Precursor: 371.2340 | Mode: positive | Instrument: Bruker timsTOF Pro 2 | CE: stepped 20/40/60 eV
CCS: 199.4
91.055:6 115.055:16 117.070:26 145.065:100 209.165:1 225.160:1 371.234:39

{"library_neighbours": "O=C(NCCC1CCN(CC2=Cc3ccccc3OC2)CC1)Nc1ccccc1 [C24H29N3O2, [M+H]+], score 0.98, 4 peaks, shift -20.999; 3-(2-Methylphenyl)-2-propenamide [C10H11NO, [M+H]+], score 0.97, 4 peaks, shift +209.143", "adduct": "[M+H]+", "formula": "C22H30N2O3", "name": "4-[1-(2,3-dihydro-1H-indene-5-carbonyl)piperidine-4-carbonyl]-2,6-dimethylmorpholine", "smiles": "CC1CN(C(=O)C2CCN(C(=O)c3ccc4c(c3)CCC4)CC2)CC(C)O1"}
